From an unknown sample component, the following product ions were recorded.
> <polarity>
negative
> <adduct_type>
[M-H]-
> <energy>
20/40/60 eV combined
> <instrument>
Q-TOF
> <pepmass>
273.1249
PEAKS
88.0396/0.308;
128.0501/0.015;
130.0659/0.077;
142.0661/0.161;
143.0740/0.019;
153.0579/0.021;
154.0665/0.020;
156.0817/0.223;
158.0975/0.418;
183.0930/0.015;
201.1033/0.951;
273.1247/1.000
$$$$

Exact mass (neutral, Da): 274.1317. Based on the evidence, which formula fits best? C15H18N2O3. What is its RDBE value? 8. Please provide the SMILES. Cn1cc(CCC(=O)NCCC(=O)O)c2ccccc21.
